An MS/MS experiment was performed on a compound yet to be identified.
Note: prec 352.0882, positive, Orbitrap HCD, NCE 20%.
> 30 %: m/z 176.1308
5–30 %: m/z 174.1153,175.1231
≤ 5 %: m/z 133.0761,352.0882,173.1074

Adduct [M+H]+ -> M = 352.0882 - 1.0073 = 351.0809 Da
Elemental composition C16H18ClN3O2S (+0.3 ppm, RDBE 9), picked from 56 formulas within 5 ppm.
Candidate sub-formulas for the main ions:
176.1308 C11H16N2+, loss of C5H3ClNO2S
175.1231 C11H15N2+, loss of C5H4ClNO2S
174.1153 C11H14N2+, loss of C5H5ClNO2S
133.0761 C8H9N2+, loss of C8H10ClNO2S
Substructure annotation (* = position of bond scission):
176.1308 *N1CC(C)CN(C)c2ccccc21
175.1231 *N1CC(C)CN(C)c2ccccc21
174.1153 *N1CC(C)CN(C)c2ccccc21
All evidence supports C16H18ClN3O2S with the connectivity CC1CN(C)c2ccccc2N(S(=O)(=O)c2cncc(Cl)c2)C1.
